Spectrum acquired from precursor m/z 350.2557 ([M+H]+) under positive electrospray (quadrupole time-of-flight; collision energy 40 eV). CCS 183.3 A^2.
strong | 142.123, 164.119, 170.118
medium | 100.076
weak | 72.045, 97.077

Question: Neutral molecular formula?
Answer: C18H31N5O2
Question: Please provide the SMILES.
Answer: CCN(CC)C(=O)CCCC(=O)NC1CCCn2nc(C(C)C)nc21
Question: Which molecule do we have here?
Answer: N,N-diethyl-N'-[2-(propan-2-yl)-5H,6H,7H,8H-[1,2,4]triazolo[1,5-a]pyridin-8-yl]pentanediamide
